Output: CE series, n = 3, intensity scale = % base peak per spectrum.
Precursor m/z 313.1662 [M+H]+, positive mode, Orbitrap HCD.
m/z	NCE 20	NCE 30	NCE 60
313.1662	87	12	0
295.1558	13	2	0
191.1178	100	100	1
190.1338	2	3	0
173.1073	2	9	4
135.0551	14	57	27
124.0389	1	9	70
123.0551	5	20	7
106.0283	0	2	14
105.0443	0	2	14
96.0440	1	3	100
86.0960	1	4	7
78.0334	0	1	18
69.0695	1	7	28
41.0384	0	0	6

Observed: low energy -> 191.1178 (C11H15N2O+) base peak; high energy -> 96.0440 (C5H6NO+) base peak.
Formula: C17H20N4O2
Smiles: c1(C(=O)NCCCCCNC(=O)c2ccccn2)ccccn1
Name: N,N'-pentane-1,5-diyldipyridine-2-carboxamide
